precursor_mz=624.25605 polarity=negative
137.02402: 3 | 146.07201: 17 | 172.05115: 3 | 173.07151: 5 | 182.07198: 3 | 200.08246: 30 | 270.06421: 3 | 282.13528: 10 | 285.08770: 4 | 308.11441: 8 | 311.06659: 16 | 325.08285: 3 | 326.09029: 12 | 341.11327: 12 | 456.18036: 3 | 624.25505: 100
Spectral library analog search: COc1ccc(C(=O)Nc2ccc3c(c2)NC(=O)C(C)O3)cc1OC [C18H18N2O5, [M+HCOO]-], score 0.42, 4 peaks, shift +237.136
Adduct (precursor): [M-H]-
Provide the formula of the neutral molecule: C33H35N7O6
Peak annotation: 341.11327 C18H17N2O5-, 325.08285 C17H13N2O5-, 173.07151 C10H9N2O-
Compound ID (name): CHMFL-BMX-078
Assigned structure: C=CC(=O)Nc1cc(Nc2ncc(C(=O)Nc3cc(NC(=O)c4cc(OC)c(OC)c(OC)c4)ccc3C)c(NC)n2)ccc1C
Instrument: Orbitrap ID-X
Which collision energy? NCE 20/45/60 merged
